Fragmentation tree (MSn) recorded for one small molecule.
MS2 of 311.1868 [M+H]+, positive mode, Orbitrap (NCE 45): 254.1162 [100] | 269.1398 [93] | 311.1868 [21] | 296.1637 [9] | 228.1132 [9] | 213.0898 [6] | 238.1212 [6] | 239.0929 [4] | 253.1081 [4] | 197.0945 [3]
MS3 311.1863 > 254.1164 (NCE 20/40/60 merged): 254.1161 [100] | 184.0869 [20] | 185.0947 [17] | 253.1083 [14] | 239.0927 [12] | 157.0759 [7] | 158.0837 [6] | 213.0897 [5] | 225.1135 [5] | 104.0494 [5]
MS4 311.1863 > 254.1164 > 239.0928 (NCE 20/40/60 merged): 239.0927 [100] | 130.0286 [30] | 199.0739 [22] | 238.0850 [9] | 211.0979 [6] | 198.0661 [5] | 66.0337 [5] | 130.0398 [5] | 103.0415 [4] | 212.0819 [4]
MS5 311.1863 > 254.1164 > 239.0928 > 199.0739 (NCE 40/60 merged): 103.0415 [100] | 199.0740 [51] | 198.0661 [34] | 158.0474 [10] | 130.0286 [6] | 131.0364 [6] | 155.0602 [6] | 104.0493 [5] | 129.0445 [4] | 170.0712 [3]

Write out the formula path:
C18H23N4O+ -(C4H9)-> C14H14N4O+ -(CH3)-> C13H11N4O+ -(C2H2N)-> C11H9N3O+
What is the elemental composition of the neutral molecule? C18H22N4O. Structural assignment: COc1ccccc1-c1c(C)nn2c(NC(C)C)cc(C)nc12.
